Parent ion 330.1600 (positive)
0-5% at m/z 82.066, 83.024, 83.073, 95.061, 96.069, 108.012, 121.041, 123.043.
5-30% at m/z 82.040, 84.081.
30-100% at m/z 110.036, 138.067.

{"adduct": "[M+H]+", "candidate_formulas": "C14H29Cl2NO3 (+0.8 ppm), C13H23N5O3S (+1.7 ppm), C20H24ClNO (-5.8 ppm), C13H28FNO3S2 (+9.9 ppm); 42 CHNOPSFCl formulas within 10 ppm", "formula": "C13H23N5O3S", "precursor_ion": "C13H24N5O3S+", "fragments": "138.067 C6H8N3O+; 110.036 C4H4N3O+; 84.081 C5H10N+", "smiles": "CCn1cc(NC(=O)N(C)C2CCN(S(C)(=O)=O)CC2)cn1", "name": "3-(1-ethyl-1H-pyrazol-4-yl)-1-(1-methanesulfonylpiperidin-4-yl)-1-methylurea", "instrument": "Bruker timsTOF Pro 2", "collision_energy": "60 eV", "ccs": "175.6"}
